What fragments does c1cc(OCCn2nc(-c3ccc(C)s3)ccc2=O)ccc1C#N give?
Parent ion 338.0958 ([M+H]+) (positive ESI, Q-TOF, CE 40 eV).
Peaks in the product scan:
[219.059 / 100%, 193.044 / 19%, 191.064 / 18%, 186.079 / 16%, 178.034 / 14%, 174.038 / 14%, 157.077 / 23%, 150.038 / 25%]
Ion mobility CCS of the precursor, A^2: 186.7
